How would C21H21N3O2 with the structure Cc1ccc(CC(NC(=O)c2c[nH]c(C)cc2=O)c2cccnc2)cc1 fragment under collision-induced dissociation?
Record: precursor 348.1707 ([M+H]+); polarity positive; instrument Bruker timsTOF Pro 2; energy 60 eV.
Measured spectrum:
Peak m/z: 80.050, 91.055, 92.050, 107.061, 115.055, 128.063, 129.069, 136.040, 153.070, 154.076, 167.075, 178.078, 179.083, 180.081, 194.097, 196.112
Intensity: 12, 7, 10, 6, 7, 9, 8, 33, 9, 14, 11, 16, 22, 100, 29, 19
annotation: C5H6N+, C7H7+, C6H6N+, C6H7N2+, C9H7+, -, -, C7H6NO2+, -, -, -, C14H10+, C9H11N2O2+, C13H10N+, C14H12N+, C14H14N+
